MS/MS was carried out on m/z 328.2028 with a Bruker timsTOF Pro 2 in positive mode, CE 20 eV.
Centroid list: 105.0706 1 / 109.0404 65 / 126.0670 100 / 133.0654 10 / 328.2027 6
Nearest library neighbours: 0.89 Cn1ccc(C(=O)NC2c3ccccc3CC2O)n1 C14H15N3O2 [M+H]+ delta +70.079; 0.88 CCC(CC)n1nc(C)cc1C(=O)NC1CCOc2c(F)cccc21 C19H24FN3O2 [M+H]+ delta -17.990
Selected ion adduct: [M+H]+
Possible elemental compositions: C13H31Cl2N5 (-0.4 ppm), C19H25N3O2 (+2.6 ppm), C9H26FN9OS (-3.0 ppm), C16H29ClF3N (+4.5 ppm), C13H30ClN3O4 (+9.3 ppm); 28 CHNOPSFCl formulas within 10 ppm
Elemental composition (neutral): C19H25N3O2
What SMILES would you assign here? CCC(CC)n1nc(C)cc1C(=O)NC1COc2ccc(C)cc21
